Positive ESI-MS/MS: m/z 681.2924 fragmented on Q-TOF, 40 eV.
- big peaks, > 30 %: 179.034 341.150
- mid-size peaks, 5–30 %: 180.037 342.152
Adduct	[2M+H]+
Formula	C19H20N2O4
Groups	carboxylic acid, amide, aniline nitrogen, benzene ring
Smiles	CN1CCCN(C(=O)c2ccc(OCC(=O)O)cc2)c2ccccc21
